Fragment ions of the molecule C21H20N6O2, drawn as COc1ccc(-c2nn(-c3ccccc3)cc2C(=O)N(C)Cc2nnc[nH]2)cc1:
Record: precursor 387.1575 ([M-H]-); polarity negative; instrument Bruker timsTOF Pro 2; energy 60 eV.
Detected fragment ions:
116.051 31
118.030 22
143.062 10
157.040 6
233.072 25
234.080 100
249.103 13
